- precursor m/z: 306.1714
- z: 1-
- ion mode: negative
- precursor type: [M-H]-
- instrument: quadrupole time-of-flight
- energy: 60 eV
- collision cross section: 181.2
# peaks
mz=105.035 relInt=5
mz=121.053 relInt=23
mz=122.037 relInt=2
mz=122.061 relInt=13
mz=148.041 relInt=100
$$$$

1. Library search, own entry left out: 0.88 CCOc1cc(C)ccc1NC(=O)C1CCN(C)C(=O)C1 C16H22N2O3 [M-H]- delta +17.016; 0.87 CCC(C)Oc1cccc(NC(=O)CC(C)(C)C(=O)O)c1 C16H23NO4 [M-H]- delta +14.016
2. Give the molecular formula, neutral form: C17H25NO4
3. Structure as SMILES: CCOc1cc(NC(=O)CC(CC)(CC)C(=O)O)ccc1C
